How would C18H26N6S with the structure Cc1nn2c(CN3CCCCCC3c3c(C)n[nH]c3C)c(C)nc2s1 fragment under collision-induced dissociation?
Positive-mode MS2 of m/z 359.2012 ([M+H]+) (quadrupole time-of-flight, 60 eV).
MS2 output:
Product m/z, Rel. Int., assignment
83.9910, 14, 
84.9983, 4, 
98.0059, 4, 
125.0171, 16, 
166.0437, 100, C7H8N3S+
173.0963, 4, 
